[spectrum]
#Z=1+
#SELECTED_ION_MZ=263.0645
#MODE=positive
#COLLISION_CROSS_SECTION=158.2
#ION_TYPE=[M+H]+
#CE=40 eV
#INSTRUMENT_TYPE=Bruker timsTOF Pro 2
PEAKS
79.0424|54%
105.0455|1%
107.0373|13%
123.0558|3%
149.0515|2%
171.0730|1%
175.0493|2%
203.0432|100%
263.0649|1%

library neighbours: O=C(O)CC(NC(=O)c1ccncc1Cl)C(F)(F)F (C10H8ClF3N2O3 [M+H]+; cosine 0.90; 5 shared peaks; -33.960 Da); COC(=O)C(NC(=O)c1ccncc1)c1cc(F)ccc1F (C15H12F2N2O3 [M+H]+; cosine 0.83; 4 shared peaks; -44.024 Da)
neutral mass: 262.0565
formula: C10H9F3N2O3
fragments: 203.0432 C8H6F3N2O+, 123.0558 C6H7N2O+
smiles: O=C(O)CC(NC(=O)c1ccncc1)C(F)(F)F
name: 4,4,4-trifluoro-3-[(pyridin-4-yl)formamido]butanoic acid
